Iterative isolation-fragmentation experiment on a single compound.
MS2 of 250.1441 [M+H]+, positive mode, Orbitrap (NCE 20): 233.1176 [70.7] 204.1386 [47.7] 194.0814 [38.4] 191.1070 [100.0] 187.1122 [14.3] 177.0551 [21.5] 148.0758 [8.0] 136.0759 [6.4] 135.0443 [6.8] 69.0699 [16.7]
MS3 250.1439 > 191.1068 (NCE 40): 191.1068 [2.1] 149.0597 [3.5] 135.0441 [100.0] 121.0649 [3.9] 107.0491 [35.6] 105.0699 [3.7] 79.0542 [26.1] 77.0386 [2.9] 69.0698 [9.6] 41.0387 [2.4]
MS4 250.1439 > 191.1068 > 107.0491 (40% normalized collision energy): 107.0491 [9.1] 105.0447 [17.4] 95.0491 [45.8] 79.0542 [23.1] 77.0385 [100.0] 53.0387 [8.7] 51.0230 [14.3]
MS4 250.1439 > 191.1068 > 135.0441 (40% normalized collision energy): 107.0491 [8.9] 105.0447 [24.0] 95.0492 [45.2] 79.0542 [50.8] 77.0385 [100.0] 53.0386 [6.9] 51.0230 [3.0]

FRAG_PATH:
C14H20NO3+ -(C2H5NO)-> C12H15O2+ -(C5H8O)-> C7H7O+
C14H20NO3+ -(C2H5NO)-> C12H15O2+ -(C4H8)-> C8H7O2+
Proposed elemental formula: C14H19NO3. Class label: Carboxylic acids and derivatives / Amino acids, peptides, and analogues. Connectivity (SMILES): CC(C)=CCc1cc(CC(N)C(=O)O)ccc1O. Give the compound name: 3-dimethylallyl-l-tyrosine.
